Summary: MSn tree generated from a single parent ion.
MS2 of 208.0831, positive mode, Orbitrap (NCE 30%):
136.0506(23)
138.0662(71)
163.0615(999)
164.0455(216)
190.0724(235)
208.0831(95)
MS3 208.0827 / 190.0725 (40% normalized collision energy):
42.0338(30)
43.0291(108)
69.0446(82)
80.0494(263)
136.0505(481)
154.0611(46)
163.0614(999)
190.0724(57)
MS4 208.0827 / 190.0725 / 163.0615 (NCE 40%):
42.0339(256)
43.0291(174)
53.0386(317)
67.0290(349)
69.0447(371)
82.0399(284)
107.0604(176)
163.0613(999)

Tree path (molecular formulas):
C8H10N5O2+, minus H2O gives C8H8N5O+, minus CHN gives C7H7N4O+
Identify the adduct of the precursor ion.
[M+H]+
Deduce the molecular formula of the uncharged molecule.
C8H9N5O2
Suggested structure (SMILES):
Cc1nn(C)c(-n2cncn2)c1C(=O)O
